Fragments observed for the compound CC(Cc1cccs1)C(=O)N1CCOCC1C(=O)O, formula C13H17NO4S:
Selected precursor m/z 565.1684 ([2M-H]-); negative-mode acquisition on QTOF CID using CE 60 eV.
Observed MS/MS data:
125.0418/0.20(C7H9S-) 169.0327/1.00 170.0025/0.07
Collision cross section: 225.6
